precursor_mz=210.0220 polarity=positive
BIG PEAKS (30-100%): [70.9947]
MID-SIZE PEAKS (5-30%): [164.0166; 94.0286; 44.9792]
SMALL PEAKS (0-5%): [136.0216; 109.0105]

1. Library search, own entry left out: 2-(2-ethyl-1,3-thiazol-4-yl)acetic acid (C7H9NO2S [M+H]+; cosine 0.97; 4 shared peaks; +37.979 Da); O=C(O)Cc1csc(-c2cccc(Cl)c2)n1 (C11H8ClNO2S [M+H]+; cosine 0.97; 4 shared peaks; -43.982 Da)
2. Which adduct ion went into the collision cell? [M+H]+
3. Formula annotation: C9H7NO3S
4. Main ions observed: 164.0166 C8H6NOS+
5. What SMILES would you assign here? O=C(O)Cc1csc(-c2ccco2)n1
6. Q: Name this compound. [2-(2-furyl)-1,3-thiazol-4-yl]acetic acid
7. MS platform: Orbitrap ID-X
8. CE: 60% (normalized)
